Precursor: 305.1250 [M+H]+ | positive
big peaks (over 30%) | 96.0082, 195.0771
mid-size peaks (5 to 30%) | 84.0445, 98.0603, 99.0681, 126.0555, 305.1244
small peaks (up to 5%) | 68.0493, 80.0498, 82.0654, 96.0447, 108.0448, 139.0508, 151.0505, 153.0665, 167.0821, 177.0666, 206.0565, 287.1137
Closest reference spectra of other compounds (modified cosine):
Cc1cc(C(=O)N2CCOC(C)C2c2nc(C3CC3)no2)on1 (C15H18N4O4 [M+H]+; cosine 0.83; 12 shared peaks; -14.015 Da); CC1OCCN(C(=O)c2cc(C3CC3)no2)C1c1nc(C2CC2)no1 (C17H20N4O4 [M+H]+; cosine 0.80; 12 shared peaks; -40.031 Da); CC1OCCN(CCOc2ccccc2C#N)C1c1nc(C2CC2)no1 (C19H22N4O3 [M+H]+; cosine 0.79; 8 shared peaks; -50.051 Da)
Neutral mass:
304.1172
Formulas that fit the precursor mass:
C14H16N4O4 (+1.9 ppm), C12H24ClF2O2P (+2.2 ppm), C11H23ClF2N2OS (-3.4 ppm), C7H21FN6O2S2 (+8.5 ppm), C8H21ClN4O6 (+9.1 ppm); 41 CHNOPSFCl formulas within 10 ppm
Proposed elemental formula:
C14H16N4O4
Which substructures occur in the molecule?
amide, morpholine
2D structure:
CC1OCCN(C(=O)c2ccon2)C1c1nc(C2CC2)no1
Instrument:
Bruker timsTOF Pro 2
CE:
20/40/60 eV combined
Collision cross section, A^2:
165.7
